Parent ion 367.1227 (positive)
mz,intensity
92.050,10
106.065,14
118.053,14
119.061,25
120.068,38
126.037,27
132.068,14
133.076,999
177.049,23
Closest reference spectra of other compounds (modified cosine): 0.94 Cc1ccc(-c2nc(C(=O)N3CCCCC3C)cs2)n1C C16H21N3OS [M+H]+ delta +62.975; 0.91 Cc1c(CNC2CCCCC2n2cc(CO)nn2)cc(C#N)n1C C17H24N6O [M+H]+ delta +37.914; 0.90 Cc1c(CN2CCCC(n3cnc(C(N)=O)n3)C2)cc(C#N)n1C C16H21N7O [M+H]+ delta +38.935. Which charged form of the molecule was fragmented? [M+H]+. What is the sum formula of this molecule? C19H18N4O2S. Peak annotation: 133.076 C8H9N2+, 120.068 C7H8N2+. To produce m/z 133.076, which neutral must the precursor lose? C11H10N2O2S. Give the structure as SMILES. c1(C)ccc(-c2nc(C(=O)N3c4ccccc4CC3C(N)=O)cs2)n1C. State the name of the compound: (2S)-1-[2-(1,5-dimethyl-1H-pyrrol-2-yl)-1,3-thiazole-4-carbonyl]-2,3-dihydro-1H-indole-2-carboxamide. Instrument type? Bruker timsTOF Pro 2. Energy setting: 60 eV. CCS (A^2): 184.8.
